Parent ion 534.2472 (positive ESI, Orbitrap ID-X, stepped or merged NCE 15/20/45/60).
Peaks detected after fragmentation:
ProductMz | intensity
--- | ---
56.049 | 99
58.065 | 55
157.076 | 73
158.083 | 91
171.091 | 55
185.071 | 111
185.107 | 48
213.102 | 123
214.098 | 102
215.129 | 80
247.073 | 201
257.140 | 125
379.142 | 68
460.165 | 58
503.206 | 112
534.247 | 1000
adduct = [M+H]+
fragments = 503.206 C29H26F3N4O+, 257.140 C14H17N4O+, 215.129 C12H15N4+, 213.102 C13H13N2O+, 56.049 C3H6N+
neutral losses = CH5N (methylamine) to 503.206
formula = C30H30F3N5O
groups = amide; secondary amine; aniline nitrogen; benzene ring; piperazine; pyrazole; trifluoromethyl
smiles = CNC(=O)CCc1cc(-c2ccc(-c3ccc(C(F)(F)F)cc3)cc2)nn1-c1ccc(N2CCNCC2)cc1
name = ILK-IN-2
